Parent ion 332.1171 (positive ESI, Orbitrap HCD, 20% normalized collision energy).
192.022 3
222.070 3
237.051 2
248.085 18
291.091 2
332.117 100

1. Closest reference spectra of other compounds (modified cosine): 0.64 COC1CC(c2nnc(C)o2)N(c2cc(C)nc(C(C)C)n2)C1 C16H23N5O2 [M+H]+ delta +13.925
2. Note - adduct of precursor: [M+H]+
3. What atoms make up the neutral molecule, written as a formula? C15H17N5O2S
4. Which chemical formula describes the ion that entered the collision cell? C15H18N5O2S+
5. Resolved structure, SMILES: COC1CC(c2nnc(C)o2)N(c2ncnc3sc(C)cc23)C1
